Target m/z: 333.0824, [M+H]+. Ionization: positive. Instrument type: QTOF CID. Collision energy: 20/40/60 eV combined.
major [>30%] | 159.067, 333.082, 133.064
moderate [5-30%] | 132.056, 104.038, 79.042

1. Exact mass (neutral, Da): 332.0743
2. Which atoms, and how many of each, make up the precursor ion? C15H14FN4O2S+
3. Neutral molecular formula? C15H13FN4O2S
4. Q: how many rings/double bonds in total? 11
5. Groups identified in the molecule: sulfonamide, benzene ring, pyridine, pyrazole, aryl fluoride
6. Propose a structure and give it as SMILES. Cc1ccc(S(=O)(=O)Nc2cnccc2-n2cccn2)cc1F
